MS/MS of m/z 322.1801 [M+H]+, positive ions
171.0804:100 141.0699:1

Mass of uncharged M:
321.1729
Which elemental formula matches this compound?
C21H23NO2
Annotation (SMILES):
COc1ccc(CCNCc2c(OC)ccc3ccccc23)cc1
MS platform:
Orbitrap ID-X
Energy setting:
NCE 20%
